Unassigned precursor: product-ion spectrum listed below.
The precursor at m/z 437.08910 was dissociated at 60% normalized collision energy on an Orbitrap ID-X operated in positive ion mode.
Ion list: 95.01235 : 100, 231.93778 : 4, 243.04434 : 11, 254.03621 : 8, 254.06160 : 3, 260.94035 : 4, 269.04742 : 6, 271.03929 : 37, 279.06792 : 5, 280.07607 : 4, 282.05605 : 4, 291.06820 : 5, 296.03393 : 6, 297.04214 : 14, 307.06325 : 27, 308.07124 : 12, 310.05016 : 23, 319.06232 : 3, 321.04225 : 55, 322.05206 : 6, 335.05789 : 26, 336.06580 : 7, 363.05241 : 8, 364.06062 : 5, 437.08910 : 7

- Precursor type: [M+H]+
- Calc. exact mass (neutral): 436.0826
- Formula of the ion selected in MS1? C23H18ClN2O5+
- Identify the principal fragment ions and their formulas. 335.05789 C19H12ClN2O2+, 321.04225 C18H10ClN2O2+, 307.06325 C18H12ClN2O+, 271.03929 C18H7O3+, 95.01235 C5H3O2+
- m/z 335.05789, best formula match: C19H12ClN2O2+
- Lost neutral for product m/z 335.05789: C4H6O3
- Which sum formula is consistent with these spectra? C23H17ClN2O5
- Sum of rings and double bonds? 16
- What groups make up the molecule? ester; amide; methoxy; benzene ring; pyridine; furan; aryl chloride
- Top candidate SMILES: COC(=O)COc1cc(-c2cccc(Cl)c2)nc2ccc(NC(=O)c3ccco3)cc12
- Give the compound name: METHYL 2-{[2-(3-CHLOROPHENYL)-6-(FURAN-2-AMIDO)QUINOLIN-4-YL]OXY}ACETATE
